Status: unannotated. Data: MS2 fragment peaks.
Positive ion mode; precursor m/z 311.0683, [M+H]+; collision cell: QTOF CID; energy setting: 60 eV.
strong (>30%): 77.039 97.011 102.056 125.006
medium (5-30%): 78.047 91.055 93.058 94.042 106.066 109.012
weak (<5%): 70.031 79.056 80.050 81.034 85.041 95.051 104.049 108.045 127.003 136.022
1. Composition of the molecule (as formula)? C11H13F3N2O3S
2. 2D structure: COC(=O)NCCN=S(=O)(c1ccccc1)C(F)(F)F
3. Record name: methyl N-(2-{[oxo(phenyl)(trifluoromethyl)-lambda6-sulfanylidene]amino}ethyl)carbamate
